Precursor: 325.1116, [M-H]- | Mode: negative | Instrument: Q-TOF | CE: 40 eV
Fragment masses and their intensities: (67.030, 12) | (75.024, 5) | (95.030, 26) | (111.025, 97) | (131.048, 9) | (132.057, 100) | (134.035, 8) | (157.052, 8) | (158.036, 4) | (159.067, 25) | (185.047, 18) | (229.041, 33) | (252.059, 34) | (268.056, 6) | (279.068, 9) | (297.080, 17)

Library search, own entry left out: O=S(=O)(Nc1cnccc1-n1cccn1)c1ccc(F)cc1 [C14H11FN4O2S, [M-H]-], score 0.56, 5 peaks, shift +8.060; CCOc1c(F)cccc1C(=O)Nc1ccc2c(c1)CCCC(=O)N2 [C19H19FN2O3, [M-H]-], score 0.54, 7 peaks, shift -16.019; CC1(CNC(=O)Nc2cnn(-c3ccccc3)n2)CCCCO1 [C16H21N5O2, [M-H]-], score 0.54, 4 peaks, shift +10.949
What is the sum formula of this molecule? C17H15FN4O2
Which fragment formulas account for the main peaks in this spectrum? 159.067 C8H7N4-; 111.025 C6H4FO-; 95.030 C6H4F-
Give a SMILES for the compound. CCOc1c(F)cccc1C(=O)Nc1cnccc1-n1cccn1
